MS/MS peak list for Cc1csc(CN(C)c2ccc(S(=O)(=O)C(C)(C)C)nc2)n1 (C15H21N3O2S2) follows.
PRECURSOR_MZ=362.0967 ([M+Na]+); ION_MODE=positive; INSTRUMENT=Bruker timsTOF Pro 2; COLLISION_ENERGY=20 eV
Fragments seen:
{161.0937, 6} / {242.0723, 100} (C11H13N3NaS+) / {242.0770, 13} / {243.0675, 3} / {244.0686, 12} / {244.0739, 5} / {306.0280, 11} / {306.0394, 16} / {362.0986, 21} (C15H21N3NaO2S2+)
